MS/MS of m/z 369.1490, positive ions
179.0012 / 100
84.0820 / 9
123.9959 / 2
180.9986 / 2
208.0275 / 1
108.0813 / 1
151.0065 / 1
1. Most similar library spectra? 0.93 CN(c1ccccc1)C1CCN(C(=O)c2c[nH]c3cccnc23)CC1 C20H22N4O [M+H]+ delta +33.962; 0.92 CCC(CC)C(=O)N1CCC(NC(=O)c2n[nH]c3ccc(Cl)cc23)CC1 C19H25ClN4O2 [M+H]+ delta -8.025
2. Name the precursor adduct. [M+H]+
3. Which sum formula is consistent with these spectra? C20H21ClN4O
4. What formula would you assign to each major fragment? 179.0012 C8H4ClN2O+, 84.0820 C5H10N+
5. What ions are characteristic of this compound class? 84.0820 = tetrahydropyridinium (piperidine type)
6. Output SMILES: Cc1cccc(NC2CCN(C(=O)c3n[nH]c4ccc(Cl)cc34)CC2)c1
7. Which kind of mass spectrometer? Bruker timsTOF Pro 2
8. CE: 40 eV
